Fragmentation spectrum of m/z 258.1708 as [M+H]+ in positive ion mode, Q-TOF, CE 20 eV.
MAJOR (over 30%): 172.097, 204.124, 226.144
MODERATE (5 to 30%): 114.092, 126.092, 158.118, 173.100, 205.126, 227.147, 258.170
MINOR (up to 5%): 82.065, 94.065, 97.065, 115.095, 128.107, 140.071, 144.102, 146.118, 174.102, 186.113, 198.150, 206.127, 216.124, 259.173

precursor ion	C13H24NO4+
fragments	226.144 C12H20NO3+, 204.124 C9H18NO4+, 172.097 C8H14NO3+
neutral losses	CH4O (methanol) to 226.144
formula	C13H23NO4
groups	amide, methoxy, pyrrolidine
smiles	COCC1CC(OC)CN1C(=O)COCC1CC1
